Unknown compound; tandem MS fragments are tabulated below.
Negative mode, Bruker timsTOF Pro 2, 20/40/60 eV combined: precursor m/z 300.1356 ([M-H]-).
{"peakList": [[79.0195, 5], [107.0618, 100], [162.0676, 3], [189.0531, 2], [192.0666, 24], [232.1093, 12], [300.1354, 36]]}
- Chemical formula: C16H19N3O3
- What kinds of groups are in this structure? amide, pyridine, furan
- Resolved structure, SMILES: Cc1cc(NC(=O)C(NC(=O)c2ccco2)C(C)C)ccn1
- Name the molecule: 2-[(furan-2-yl)formamido]-3-methyl-N-(2-methylpyridin-4-yl)butanamide
